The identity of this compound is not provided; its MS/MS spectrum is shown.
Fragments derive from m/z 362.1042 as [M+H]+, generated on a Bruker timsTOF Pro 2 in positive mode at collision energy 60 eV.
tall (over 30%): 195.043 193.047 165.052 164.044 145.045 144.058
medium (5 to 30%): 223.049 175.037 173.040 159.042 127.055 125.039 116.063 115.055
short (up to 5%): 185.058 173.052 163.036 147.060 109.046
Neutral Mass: 361.0959
Precursor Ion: C16H19F3NO3S+
Formula: C16H18F3NO3S
Groups: amide, benzene ring, trifluoromethyl
Smiles: O=C(NC1CCS(=O)(=O)CC1)C1CC1c1ccccc1C(F)(F)F
